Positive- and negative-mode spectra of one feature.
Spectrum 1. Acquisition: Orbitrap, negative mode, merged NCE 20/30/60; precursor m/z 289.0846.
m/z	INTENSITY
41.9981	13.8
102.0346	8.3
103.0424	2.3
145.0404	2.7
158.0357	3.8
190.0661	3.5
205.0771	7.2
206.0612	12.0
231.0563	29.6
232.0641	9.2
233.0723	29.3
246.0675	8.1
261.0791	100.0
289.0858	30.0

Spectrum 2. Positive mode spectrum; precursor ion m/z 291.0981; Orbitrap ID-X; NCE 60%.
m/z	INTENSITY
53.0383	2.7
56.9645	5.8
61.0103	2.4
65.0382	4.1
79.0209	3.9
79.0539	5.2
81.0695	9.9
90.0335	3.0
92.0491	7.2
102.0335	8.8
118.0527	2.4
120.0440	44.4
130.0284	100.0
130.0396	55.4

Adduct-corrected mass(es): 290.0919 from 289.0846 as [M-H]-, 290.0908 from 291.0981 as [M+H]+.
{"formula": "C15H10N6O", "fragments": "from the [M-H]- precursor, 206.0612 C14H8NO-, 205.0771 C14H9N2-, 102.0346 C7H4N-, 41.9981 CNO-", "smiles": "c1c(C#N)cccc1C(=O)Nc1cccc(-c2nn[nH]n2)c1"}
